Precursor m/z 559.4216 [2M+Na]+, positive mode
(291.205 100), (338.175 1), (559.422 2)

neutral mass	268.2151
formula	C15H28N2O2
fragments	291.205 C15H28N2NaO2+
rdbe	3
instrument	Bruker timsTOF Pro 2
collision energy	20 eV
ccs	248.7
